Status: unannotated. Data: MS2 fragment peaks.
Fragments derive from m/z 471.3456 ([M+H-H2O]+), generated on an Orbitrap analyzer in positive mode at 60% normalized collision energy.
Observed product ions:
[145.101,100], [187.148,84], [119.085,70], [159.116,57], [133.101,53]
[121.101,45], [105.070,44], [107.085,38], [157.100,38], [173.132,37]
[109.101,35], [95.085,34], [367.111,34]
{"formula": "C30H48O5", "smiles": "CC1CC(C(O)C(C)(C)O)OC2CC3(C)C(=C12)CC(O)C1C2(C)CCC(=O)C(C)(C)C2CCC13C", "name": "alisol F"}
